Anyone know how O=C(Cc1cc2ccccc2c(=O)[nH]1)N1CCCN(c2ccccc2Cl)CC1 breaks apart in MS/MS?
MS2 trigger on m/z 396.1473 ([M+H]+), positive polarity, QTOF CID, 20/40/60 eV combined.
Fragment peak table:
peak_mz	relative abundance	Ion
396.148	100	C22H23ClN3O2+
269.129	5
211.100	68	C11H16ClN2+
186.056	37	C11H8NO2+
183.069	5	C9H12ClN2+
168.058	6	C9H11ClN+
158.061	87	C10H8NO+
154.043	11	C8H9ClN+
140.027	6	C7H7ClN+
131.050	25
130.066	5	C9H8N+
103.055	9	C8H7+
